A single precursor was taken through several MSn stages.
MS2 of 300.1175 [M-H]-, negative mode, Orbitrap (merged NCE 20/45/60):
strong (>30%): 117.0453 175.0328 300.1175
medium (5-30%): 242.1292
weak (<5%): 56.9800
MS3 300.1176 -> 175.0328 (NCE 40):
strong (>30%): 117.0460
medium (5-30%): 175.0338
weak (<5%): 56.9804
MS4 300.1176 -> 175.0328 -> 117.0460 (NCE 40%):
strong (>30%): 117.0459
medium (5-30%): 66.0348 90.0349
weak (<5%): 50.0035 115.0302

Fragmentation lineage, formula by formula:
C16H18N3OS- -(C7H11NO)-> C9H7N2S- -(C2H2S)-> C7H5N2-
{"formula": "C16H19N3OS", "smiles": "O=C(CCC1CCNC1)Nc1ccc(-c2nccs2)cc1"}
